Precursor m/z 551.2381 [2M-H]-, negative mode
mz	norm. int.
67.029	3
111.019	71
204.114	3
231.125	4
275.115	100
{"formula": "C13H16N4O3", "fragments": "275.115 C13H15N4O3-, 231.125 C12H15N4O-, 111.019 C4H3N2O2-, 67.029 C3H3N2-", "smiles": "Cc1ccc(C(=O)NCCn2cnc(C(=O)O)c2)n1C", "instrument": "Bruker timsTOF Pro 2", "collision_energy": "20/40/60 eV combined", "ccs": "228.4"}
